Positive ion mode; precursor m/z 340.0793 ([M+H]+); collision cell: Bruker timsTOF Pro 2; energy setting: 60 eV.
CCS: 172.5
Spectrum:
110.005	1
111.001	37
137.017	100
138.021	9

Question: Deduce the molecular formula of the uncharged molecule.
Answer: C14H17N3O3S2
Question: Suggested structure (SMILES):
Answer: C=CCN(C(=O)Cc1cn2ccsc2n1)C1CCS(=O)(=O)C1
Question: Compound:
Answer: N-(1,1-dioxo-1lambda6-thiolan-3-yl)-2-{imidazo[2,1-b][1,3]thiazol-6-yl}-N-(prop-2-en-1-yl)acetamide
